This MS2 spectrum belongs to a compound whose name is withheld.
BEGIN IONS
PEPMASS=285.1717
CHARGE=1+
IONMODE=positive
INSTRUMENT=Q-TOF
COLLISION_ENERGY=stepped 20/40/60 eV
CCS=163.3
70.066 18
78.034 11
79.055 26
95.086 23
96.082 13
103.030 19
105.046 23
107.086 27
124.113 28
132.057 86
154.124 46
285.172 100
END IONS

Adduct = [M+H]+
Formula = C16H20N4O
Rdbe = 9
Groups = amide, aniline nitrogen, nitrile, pyridine, pyrrolidine
Name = 2-{1'-acetyl-[2,2'-bipyrrolidin]-1-yl}pyridine-3-carbonitrile
Smiles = n1cccc(C#N)c1N1CCCC1C1CCCN1C(C)=O
